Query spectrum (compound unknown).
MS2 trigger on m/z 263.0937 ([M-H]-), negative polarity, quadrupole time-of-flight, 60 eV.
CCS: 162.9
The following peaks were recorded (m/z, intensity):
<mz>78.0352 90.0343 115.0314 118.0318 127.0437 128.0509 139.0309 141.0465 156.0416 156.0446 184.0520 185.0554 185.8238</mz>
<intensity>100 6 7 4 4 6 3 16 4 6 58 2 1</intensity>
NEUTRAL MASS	264.1011
FORMULA	C15H12N4O
SMILES	O=C(Nc1ccc(-c2cc[nH]n2)cc1)c1ccncc1
